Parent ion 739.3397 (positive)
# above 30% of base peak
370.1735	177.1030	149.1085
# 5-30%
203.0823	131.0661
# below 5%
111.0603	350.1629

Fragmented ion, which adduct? [2M+H]+. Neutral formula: C18H22F3N3O2. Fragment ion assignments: 370.1735 C18H23F3N3O2+; 131.0661 C7H9F2+; 111.0603 C7H8F+. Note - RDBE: 8. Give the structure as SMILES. CC1C(=O)Nc2cc(C(=O)NC(C3CCCC3)C(F)(F)F)ccc2N1C. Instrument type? Bruker timsTOF Pro 2. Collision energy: 60 eV. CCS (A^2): 268.6.
